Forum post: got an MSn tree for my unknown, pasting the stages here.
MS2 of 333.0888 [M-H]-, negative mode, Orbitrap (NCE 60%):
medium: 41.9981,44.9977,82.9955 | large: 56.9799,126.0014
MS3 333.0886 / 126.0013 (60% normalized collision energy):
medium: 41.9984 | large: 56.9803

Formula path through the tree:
C14H16F3N2O2S-, minus C9H12F3NO gives C5H4NOS-
Question: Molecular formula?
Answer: C14H17F3N2O2S
Question: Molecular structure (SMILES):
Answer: NC(=O)c1ccc(C(=O)NCC2CCC(C(F)(F)F)CC2)s1
